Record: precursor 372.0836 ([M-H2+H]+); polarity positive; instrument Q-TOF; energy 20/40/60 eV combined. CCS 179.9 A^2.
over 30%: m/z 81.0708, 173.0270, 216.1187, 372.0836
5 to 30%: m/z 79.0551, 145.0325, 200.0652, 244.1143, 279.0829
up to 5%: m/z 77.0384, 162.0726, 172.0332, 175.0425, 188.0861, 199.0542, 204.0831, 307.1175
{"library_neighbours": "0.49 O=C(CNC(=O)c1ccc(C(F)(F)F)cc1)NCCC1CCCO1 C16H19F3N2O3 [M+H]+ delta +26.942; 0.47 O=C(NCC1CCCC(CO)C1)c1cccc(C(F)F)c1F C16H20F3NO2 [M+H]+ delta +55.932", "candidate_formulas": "C16H13F2N7S (-0.4 ppm), C17H21ClFNO3S (+1.3 ppm), C12H24ClN3O4S2 (+6.2 ppm), C11H19F3N5O2PS (-7.9 ppm); 122 CHNOPSFCl formulas within 10 ppm", "formula": "C17H21ClFNO3S", "diagnostic_ions": "77.0384 = phenyl", "smiles": "Cc1c(F)cc(Cl)c2c1CCCN2C(=O)CC1CCCS(=O)(=O)C1"}
